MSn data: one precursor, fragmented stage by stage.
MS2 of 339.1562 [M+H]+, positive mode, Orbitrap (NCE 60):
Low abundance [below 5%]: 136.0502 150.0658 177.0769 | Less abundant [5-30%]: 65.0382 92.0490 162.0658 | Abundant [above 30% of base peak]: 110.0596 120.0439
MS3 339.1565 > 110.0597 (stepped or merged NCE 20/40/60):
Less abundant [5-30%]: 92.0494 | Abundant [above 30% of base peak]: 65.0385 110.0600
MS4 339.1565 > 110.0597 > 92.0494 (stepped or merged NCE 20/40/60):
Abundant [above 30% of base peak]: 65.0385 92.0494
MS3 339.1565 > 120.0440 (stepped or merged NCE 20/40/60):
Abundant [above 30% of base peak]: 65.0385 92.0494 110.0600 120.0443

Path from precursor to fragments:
C17H19N6O2+ -(C11H11N5O)-> C6H8NO+ -(H2O)-> C6H6N+
C17H19N6O2+ -(C10H13N5O)-> C7H6NO+
- What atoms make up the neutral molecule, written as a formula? C17H18N6O2
- SMILES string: Cc1noc2ncnc(N3CCN(C(=O)Cc4ccccn4)CC3)c12
